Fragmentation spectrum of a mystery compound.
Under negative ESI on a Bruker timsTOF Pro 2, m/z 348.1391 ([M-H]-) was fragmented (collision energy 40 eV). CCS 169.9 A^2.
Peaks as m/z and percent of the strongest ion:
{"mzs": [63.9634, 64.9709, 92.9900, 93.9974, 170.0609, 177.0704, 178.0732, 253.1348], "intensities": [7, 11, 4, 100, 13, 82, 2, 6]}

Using [M-H]-, the arithmetic 348.1391 + 1.0073 gives 349.1464 Da for M.
A 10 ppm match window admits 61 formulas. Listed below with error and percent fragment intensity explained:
C9H25ClFN7O2S +0.2 ppm, 99%
C17H23N3O3S +1.0 ppm, 100%
C14H24FN3O4S -2.2 ppm, 94%
C10H20FN9O2S +5.5 ppm, 100%
Fragment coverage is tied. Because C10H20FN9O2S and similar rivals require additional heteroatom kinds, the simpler C17H23N3O3S is chosen (+1.0 ppm; RDBE 8).
Identify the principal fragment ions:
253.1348 C16H17N2O-, loss of CH5NO2S
177.0704 C6H13N2O2S-, loss of C11H9NO
170.0609 C11H8NO-, loss of C6H14N2O2S
93.9974 CH4NO2S-, loss of C16H18N2O
92.9900 CH3NO2S-, loss of C16H19N2O
64.9709 HO2S-, loss of C17H21N3O
63.9634 O2S-, loss of C17H22N3O
Likely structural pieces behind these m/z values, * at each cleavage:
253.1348 *C1CCCN(C(=O)CCc2ccc3[nH]ccc3c2)C1
177.0704 *N1CCCC(S(=O)(=O)NC)C1
170.0609 *C(=O)CCc1ccc2[nH]ccc2c1
93.9974 *S(=O)(=O)NC
Conclusion: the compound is CNS(=O)(=O)C1CCCN(C(=O)CCc2ccc3[nH]ccc3c2)C1, formula C17H23N3O3S.
Without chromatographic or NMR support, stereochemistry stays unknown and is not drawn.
